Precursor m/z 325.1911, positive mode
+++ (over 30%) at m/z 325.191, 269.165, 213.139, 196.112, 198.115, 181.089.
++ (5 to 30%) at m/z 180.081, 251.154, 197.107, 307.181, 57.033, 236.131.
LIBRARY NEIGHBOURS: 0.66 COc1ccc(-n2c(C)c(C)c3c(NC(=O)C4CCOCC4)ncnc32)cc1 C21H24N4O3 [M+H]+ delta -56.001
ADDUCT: [M+H]+
CANDIDATE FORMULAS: C20H24N2O2 (+0.1 ppm), C11H26FN6O2P (-0.2 ppm), C15H27F3N2S (-2.7 ppm), C14H30Cl2N4 (-2.9 ppm), C15H24F4N2O (+4.2 ppm); 14 CHNOPSFCl formulas within 5 ppm
FORMULA: C20H24N2O2
FRAGMENTS: 307.181 C20H23N2O+, 269.165 C17H21N2O+, 251.154 C17H19N2+, 236.131 C16H16N2+, 213.139 C14H17N2+, 196.112 C14H14N+, 57.033 C3H5O+
SMILES: CCC(=O)Nc1ccc(-c2ccc(NC(=O)CC)c(C)c2)cc1C
INSTRUMENT: Orbitrap ID-X, MSn scans merged into one pseudo-MS2
COLLISION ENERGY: stepped or merged NCE 20/30/40/60
